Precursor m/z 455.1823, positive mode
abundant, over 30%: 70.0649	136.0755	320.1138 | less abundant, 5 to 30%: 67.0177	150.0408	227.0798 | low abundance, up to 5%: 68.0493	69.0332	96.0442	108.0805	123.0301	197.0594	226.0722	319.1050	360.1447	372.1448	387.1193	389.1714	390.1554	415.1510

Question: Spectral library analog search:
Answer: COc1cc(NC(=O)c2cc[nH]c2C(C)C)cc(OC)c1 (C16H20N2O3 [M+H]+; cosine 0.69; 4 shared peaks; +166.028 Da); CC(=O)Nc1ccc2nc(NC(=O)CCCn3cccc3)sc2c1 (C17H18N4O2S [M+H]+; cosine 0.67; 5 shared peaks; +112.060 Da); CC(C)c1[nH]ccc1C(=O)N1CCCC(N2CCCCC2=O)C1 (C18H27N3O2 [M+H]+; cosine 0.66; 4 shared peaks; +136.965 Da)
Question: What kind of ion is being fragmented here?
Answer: [M+H]+
Question: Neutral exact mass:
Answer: 454.1753
Question: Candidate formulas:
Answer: C17H23F5N6O3 (-0.3 ppm), C25H22N6O3 (-0.7 ppm), C15H28F2N8O2S2 (+1.2 ppm), C11H32Cl2N10O3S (-1.4 ppm); 121 CHNOPSFCl formulas within 5 ppm
Question: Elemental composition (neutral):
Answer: C25H22N6O3
Question: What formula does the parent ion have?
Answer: C25H23N6O3+
Question: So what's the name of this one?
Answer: Tirabrutinib
Question: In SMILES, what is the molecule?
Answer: CC#CC(=O)N1CCC(n2c(=O)n(-c3ccc(Oc4ccccc4)cc3)c3c(N)ncnc32)C1
Question: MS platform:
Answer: Orbitrap ID-X
Question: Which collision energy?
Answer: NCE 45
